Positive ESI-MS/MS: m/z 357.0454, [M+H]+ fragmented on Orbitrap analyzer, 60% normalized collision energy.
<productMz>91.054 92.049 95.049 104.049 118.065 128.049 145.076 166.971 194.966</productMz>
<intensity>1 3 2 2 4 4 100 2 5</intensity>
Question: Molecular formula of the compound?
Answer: C18H13ClN2O2S
Question: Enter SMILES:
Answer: Cn1c(COC(=O)c2sc3ccccc3c2Cl)nc2ccccc21
